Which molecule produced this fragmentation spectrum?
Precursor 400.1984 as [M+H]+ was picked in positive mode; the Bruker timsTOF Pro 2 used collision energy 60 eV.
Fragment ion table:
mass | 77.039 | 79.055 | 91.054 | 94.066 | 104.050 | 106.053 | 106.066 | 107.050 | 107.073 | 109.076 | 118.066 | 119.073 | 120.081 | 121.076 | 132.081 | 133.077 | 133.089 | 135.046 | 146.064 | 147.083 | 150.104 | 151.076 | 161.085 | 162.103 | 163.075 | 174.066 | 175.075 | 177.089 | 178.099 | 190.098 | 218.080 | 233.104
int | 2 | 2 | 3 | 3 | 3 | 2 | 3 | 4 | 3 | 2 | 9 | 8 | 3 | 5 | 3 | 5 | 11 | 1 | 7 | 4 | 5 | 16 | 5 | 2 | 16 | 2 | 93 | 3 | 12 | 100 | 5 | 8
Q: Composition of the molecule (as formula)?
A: C20H25N5O4
Q: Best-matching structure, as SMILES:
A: COc1ccc(CNC(=O)NCc2c(C)nc3c(c2C)c(=O)[nH]n3C)cc1OC
